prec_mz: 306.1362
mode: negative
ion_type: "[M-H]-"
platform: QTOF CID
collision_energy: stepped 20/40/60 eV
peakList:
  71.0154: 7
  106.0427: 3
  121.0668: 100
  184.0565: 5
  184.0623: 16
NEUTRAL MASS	307.1420
PRECURSOR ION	C16H20NO5-
FRAGMENTS	184.0623 C8H10NO4-, 121.0668 C8H9O-, 106.0427 C7H6O-, 71.0154 C3H3O2-
FORMULA	C16H21NO5
RDBE	7
GROUPS	carboxylic acid; amide; benzene ring; morpholine
SMILES	Cc1cccc(OCCC(=O)N2CCOCC2C(=O)O)c1C
